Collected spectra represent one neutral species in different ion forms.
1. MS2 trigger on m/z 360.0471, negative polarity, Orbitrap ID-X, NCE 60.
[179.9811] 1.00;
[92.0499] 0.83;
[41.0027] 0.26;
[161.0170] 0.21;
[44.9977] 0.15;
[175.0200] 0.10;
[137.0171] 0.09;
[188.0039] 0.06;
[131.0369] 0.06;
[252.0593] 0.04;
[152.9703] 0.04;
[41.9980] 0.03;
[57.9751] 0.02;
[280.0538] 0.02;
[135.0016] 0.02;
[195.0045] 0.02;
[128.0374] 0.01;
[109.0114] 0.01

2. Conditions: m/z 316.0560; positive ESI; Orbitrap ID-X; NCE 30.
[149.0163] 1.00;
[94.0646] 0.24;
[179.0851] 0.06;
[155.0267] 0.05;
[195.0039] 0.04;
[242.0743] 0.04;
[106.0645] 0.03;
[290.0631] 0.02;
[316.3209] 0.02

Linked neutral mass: 315.0489 from 360.0471 as [M+HCOO]-, 315.0487 from 316.0560 as [M+H]+
FORMULA	C15H13N3OS2
FRAGMENTS	from the [M+HCOO]- precursor, 137.0171 C6H5N2S-, 92.0499 C6H6N-, 41.0027 C2HO-
SMILES	O=C(CSCc1ccc2nsnc2c1)Nc1ccccc1
